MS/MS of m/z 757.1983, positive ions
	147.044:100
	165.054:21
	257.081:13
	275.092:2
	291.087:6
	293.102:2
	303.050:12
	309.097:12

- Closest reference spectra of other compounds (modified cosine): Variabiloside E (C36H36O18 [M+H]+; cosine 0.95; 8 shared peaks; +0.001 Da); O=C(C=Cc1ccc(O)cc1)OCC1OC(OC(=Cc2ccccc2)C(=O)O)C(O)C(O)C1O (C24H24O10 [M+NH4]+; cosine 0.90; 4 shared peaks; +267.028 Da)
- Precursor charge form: [M+H]+
- Monoisotopic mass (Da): 756.1902
- What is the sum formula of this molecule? C36H36O18
- Interpreted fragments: 309.097 C15H17O7+, 303.050 C15H11O7+, 257.081 C15H13O4+, 165.054 C9H9O3+, 147.044 C9H7O2+
- Compound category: Phenylpropanoids and polyketides / Flavonoids
- Resolved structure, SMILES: CC1OC(Oc2c(-c3ccc(O)c(O)c3)oc3cc(O)cc(O)c3c2=O)C(OC2OC(COC(=O)C=Cc3ccc(O)cc3)C(O)C(O)C2O)C(O)C1O
- So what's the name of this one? Quercetin 3-O-[2''-O-(6'''-O-p-coumaroyl)-b-D-glucopyranosyl]-a-L-rhamnopyranoside
- Which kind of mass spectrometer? Orbitrap ID-X
- Energy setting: 20% (normalized)
